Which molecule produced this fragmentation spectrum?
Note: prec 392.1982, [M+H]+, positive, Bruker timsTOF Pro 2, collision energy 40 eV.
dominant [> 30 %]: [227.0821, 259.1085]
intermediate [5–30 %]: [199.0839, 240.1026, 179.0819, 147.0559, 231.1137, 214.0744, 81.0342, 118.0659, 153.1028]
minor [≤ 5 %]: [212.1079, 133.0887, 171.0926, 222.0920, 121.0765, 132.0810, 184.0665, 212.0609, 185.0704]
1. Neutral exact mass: 391.1896
2. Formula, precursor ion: C23H26N3O3+
3. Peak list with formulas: 259.1085 C14H15N2O3+; 240.1026 C15H14NO2+; 227.0821 C13H11N2O2+
4. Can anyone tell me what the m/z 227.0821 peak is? C13H11N2O2+
5. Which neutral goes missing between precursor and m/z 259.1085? C9H11N
6. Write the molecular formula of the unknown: C23H25N3O3
7. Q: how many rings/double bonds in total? 13
8. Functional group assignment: amide; methoxy; aniline nitrogen; benzene ring; pyridine; furan
9. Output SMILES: c1cccc2c1N(Cc1ccoc1C(=O)Nc1cc(CCOC)ccn1)C(C)C2
